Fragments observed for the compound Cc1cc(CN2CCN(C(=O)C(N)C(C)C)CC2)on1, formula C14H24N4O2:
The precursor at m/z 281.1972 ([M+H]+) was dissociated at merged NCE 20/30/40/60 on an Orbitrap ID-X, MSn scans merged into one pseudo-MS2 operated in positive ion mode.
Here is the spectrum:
1) m=182.1288;h=100 "C9H16N3O+"
2) m=72.0804;h=50 "C4H10N+"
3) m=99.0916;h=38 "C5H11N2+"
4) m=96.0443;h=30 "C5H6NO+"
5) m=55.0540;h=22 "C4H7+"
6) m=85.0759;h=20 "C4H9N2+"
7) m=281.1975;h=18 "C14H25N4O2+"
8) m=44.0495;h=13 "C2H6N+"
9) m=68.0494;h=12 "C4H6N+"
10) m=56.0494;h=11 "C3H6N+"
11) m=70.0650;h=10 "C4H8N+"
12) m=42.0339;h=6 "C2H4N+"
13) m=86.0837;h=5 "C4H10N2+"
14) m=57.0572;h=4 "C3H7N+"
